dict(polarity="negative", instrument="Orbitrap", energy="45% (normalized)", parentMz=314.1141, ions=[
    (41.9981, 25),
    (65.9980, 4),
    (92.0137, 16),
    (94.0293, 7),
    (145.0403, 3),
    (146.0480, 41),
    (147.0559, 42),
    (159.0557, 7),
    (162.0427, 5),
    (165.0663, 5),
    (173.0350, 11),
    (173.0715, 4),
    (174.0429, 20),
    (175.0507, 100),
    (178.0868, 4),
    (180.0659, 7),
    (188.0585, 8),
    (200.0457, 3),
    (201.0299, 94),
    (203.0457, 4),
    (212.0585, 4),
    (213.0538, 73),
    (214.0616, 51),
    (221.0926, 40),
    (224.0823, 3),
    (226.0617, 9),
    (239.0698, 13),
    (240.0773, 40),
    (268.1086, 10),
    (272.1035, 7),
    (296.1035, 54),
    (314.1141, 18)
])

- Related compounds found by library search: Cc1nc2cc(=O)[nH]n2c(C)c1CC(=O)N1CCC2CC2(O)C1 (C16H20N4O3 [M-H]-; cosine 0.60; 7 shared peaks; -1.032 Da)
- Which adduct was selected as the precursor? [M-H]-
- Formula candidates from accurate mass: C12H21F3NO3P (+0.8 ppm), C16H17N3O4 (-1.7 ppm), C9H23ClN5O3P (-4.2 ppm); 21 CHNOPSFCl formulas within 5 ppm
- Neutral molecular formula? C16H17N3O4
- Which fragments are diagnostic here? 41.9981 = cyanate
- Molecular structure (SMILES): Cc1nc(-c2ccco2)[nH]c(=O)c1C(=O)N1CCC2CC2(O)C1
